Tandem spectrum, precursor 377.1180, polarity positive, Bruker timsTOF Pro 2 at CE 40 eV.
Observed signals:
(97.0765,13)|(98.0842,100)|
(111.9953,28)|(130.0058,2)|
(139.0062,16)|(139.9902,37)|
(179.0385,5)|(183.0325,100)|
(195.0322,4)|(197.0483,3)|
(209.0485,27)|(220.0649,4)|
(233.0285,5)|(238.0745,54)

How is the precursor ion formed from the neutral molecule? [M+H]+
Based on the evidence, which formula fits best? C18H18ClFN4O2
Compute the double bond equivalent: 11
Q: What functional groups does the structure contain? amide, tertiary amine, benzene ring, pyridine, piperazine, aryl fluoride, aryl chloride
What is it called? 2-[4-(5-chloropyridine-2-carbonyl)piperazin-1-yl]-N-(4-fluorophenyl)acetamide
What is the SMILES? c1nc(C(=O)N2CCN(CC(=O)Nc3ccc(F)cc3)CC2)ccc1Cl
